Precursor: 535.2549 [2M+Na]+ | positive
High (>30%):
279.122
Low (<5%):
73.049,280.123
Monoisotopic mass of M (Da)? 256.1324
MolecularFormula: C14H16N4O
Deduce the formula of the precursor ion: C28H32N8NaO2+
Assign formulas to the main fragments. 279.122 C14H16N4NaO+
Suggested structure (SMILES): Cc1nc(C(=O)N2CCCC2c2cccnc2)c[nH]1
Which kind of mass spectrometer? Bruker timsTOF Pro 2
CE: 60 eV
Collision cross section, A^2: 223.8
